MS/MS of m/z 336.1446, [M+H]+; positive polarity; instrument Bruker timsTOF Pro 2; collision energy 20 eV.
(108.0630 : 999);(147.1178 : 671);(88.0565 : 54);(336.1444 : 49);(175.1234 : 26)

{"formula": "C15H23F2NO3S", "fragments": "108.0630 C4H8F2N+, 88.0565 C4H7FN+", "smiles": "Cc1c(C)c(C)c(S(=O)(=O)N(CCO)CC(F)F)c(C)c1C"}
